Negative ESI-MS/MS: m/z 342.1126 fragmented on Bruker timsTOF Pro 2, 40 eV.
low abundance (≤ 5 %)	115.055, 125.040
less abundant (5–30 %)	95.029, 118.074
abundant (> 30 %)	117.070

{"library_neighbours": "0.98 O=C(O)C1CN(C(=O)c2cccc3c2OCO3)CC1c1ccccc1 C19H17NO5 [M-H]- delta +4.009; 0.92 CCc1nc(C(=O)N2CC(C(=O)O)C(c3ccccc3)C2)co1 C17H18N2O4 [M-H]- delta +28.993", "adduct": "[M-H]-", "formula": "C19H18FNO4", "fragments": "117.070 C9H9-, 115.055 C9H7-, 95.029 C6H4F-", "smiles": "c1c(F)ccc(OC)c1C(=O)N1CC(C(=O)O)C(c2ccccc2)C1"}
